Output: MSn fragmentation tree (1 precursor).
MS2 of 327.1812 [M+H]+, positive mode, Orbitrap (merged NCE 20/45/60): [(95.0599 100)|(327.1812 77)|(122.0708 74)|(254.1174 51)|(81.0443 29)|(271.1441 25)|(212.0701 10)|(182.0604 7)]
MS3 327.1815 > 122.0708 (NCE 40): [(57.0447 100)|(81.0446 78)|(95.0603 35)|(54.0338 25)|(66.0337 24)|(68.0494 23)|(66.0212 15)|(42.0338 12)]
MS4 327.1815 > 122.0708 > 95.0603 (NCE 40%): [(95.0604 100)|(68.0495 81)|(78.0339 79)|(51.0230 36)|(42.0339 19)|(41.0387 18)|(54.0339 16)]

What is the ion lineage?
C18H23N4O2+ -(C12H15NO2)-> C6H8N3+ -(CHN)-> C5H7N2+
Formula	C18H22N4O2
Smiles	CNc1nc(C)cc(C(=O)N2CCCCc3c(OC)cccc32)n1
